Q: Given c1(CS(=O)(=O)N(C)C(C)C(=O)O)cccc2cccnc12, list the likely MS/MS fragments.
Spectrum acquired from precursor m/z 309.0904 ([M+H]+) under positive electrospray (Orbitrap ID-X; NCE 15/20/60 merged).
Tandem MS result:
DOMINANT (> 30 %): 142.0653 [C10H8N+],160.0759,206.0273 [C10H8NO2S+]
INTERMEDIATE (5–30 %): 115.0542
MINOR (≤ 5 %): 141.0575
